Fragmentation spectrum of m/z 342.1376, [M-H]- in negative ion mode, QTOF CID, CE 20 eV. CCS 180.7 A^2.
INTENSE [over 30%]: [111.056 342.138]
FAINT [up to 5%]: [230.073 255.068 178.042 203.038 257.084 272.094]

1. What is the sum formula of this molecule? C17H18FN5O2
2. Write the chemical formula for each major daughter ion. 230.073 C12H9FN3O-; 111.056 C5H7N2O-
3. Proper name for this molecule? 6-fluoro-4-{2-[5-(propan-2-yl)-1,2,4-oxadiazol-3-yl]pyrrolidine-1-carbonyl}-1H-1,3-benzodiazole
4. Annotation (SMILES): CC(C)c1nc(C2CCCN2C(=O)c2cc(F)cc3[nH]cnc23)no1
